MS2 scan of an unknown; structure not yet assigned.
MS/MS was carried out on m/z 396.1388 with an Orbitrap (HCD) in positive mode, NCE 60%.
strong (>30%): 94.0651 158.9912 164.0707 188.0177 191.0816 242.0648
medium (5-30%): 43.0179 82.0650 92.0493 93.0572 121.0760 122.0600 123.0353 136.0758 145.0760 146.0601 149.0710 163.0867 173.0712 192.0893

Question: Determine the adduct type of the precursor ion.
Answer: [M+H]+
Question: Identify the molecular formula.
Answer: C18H22FN3O4S
Question: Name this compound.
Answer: 2-[1-(2-FLUOROBENZENESULFONYL)PIPERIDIN-4-YL]-N,N,5-TRIMETHYL-1,3-OXAZOLE-4-CARBOXAMIDE
Question: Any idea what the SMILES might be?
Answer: o1c(C2CCN(S(=O)(=O)c3ccccc3F)CC2)nc(C(=O)N(C)C)c1C
